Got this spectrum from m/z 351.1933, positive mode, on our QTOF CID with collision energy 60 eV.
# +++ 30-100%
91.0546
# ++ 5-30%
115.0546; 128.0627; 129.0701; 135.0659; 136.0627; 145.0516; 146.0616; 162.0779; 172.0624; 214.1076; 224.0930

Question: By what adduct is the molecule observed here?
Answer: [M+H]+
Question: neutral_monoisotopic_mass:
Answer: 350.1855
Question: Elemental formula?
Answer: C19H22N6O
Question: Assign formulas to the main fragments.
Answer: 214.1076 C11H12N5+, 172.0624 C8H6N5+, 129.0701 C10H9+, 128.0627 C10H8+, 91.0546 C7H7+
Question: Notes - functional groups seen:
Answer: alcohol, benzene ring, piperidine, pyrazole, pyrimidine
Question: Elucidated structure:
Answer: Nc1c(N2CCCC(CO)(c3ccccc3)C2)ncnc1-n1cccn1
